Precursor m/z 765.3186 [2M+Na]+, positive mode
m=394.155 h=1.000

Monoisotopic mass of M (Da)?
371.1645
Which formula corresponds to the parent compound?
C20H22FN3O3
Which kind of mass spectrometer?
Bruker timsTOF Pro 2
Collision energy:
20/40/60 eV combined
CCS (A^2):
254.0
